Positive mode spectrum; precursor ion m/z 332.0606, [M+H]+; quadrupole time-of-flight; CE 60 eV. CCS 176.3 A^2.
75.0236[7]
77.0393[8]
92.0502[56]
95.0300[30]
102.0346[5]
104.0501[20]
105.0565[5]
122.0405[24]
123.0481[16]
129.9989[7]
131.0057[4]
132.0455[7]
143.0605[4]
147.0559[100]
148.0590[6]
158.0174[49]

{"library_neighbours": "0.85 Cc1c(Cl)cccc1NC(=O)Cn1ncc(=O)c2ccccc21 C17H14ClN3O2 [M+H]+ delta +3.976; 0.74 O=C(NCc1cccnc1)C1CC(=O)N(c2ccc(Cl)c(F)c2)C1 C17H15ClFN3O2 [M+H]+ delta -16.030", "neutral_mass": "331.0524", "formula": "C16H11ClFN3O2", "precursor_ion": "C16H12ClFN3O2+", "smiles": "O=C(Cn1ncc(=O)c2ccccc21)Nc1cc(F)ccc1Cl", "name": "N-(2-chloro-5-fluorophenyl)-2-(4-oxo-1,4-dihydrocinnolin-1-yl)acetamide"}
